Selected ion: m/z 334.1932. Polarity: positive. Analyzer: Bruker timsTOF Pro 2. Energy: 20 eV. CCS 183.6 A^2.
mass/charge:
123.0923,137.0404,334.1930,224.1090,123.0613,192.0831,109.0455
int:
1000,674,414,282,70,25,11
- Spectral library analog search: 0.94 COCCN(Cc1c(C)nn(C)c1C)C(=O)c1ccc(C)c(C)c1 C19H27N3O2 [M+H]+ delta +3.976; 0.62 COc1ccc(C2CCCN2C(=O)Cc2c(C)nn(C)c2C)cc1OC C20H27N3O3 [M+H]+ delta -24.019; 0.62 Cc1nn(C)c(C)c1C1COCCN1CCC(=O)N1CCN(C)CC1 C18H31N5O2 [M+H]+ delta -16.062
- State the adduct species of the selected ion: [M+H]+
- Neutral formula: C18H24FN3O2
- Main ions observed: 224.1090 C12H15FNO2+; 137.0404 C8H6FO+
- SMILES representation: COCCN(Cc1c(C)nn(C)c1C)C(=O)c1ccc(C)c(F)c1
